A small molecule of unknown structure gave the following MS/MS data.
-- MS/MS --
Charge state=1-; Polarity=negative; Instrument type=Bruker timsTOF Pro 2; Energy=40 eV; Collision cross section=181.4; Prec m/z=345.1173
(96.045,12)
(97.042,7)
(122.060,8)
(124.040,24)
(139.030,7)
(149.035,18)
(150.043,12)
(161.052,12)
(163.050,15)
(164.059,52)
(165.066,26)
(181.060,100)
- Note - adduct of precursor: [M-H]-
- Top-ranked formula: C14H17F3N4O3
- What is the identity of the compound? N-(5-cyclopropyl-3-methyl-1,2-oxazol-4-yl)-4-oxo-3-(3,3,3-trifluoropropyl)imidazolidine-1-carboxamide
- SMILES: Cc1noc(C2CC2)c1NC(=O)N1CC(=O)N(CCC(F)(F)F)C1
